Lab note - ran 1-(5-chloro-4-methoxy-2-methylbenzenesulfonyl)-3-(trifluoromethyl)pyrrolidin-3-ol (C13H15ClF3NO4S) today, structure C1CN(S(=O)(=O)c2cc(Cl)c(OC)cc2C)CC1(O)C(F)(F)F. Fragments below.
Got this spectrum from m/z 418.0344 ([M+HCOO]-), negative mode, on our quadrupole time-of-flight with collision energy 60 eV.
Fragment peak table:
125.016:100[C7H6Cl-] 203.965:25 218.988:14 218.991:11 231.991:9 119.049:7[C8H7O-] 68.995:2[CF3-]
CCS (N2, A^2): 177.8
